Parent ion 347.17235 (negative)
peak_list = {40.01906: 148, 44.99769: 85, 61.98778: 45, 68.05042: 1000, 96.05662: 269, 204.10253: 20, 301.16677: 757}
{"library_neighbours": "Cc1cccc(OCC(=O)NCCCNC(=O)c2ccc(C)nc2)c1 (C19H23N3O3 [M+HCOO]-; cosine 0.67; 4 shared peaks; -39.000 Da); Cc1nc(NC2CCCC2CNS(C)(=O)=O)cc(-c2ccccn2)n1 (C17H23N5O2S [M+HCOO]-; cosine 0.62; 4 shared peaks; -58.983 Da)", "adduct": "[M+HCOO]-", "formula": "C16H22N4O2", "fragments": "301.16677 C16H21N4O2-; 96.05662 C4H6N3-; 40.01906 C2H2N-", "groups": "amide, benzene ring", "smiles": "CCn1nncc1C(=O)NC(C)c1ccc(OC(C)C)cc1", "instrument": "Orbitrap ID-X, MSn scans merged into one pseudo-MS2", "collision_energy": "merged NCE 15/20/40/60"}
